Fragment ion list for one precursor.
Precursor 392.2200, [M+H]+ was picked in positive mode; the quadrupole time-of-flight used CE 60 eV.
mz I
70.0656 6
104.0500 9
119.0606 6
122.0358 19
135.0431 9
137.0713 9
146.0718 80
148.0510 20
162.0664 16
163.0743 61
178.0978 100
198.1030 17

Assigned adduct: [M+H]+. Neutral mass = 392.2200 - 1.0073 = 391.2127 Da.
Elemental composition C21H25N7O (+1.7 ppm, RDBE 13), picked from 57 formulas within 10 ppm.
Fragments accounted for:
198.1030 C12H12N3+, loss of C9H14N4O
178.0978 C9H12N3O+, loss of C12H14N4
162.0664 C8H8N3O+, loss of C13H18N4
148.0510 C7H6N3O+, loss of C14H20N4
146.0718 C8H8N3+, loss of C13H18N4O
122.0358 C5H4N3O+, loss of C16H22N4
119.0606 C7H7N2+, loss of C14H19N5O
104.0500 C7H6N+, loss of C14H20N6O
70.0656 C4H8N+, loss of C17H18N6O; pyrrolinium (proline/pyrrolidine immonium)
It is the C21H25N7O compound drawn as C(=O)(Nc1cnc(C(C)(C)C)nc1)N1CCCC1c1nc(-c2ccccc2)n[nH]1.
